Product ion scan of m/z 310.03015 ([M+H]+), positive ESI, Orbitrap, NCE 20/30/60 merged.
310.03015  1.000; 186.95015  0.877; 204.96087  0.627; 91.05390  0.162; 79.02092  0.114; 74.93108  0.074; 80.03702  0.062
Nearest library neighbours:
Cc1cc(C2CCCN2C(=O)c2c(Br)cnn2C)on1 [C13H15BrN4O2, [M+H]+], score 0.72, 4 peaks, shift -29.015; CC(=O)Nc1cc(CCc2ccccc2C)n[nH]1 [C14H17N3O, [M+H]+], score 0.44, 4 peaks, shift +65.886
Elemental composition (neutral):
C11H12BrN5O
Assigned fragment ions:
186.95015 C5H4BrN2O+; 80.03702 C4H4N2+
Annotated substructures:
amide; pyrazole; pyrimidine; aryl bromide
What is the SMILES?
Cc1cc(C)nc(NC(=O)c2nn(C)cc2Br)n1
